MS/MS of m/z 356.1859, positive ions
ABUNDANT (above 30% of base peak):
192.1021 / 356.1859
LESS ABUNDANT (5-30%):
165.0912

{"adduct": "[M+H]+", "formula": "C21H25NO4", "rdbe": "10", "class": "Protoberberine alkaloids and derivatives", "groups": "methoxy; tertiary amine; benzene ring", "name": "Rotundine", "smiles": "COc1cc2c(cc1OC)C1Cc3ccc(OC)c(OC)c3CN1CC2", "main_family": "Papaveraceae", "instrument": "Orbitrap ID-X", "collision_energy": "NCE 20"}
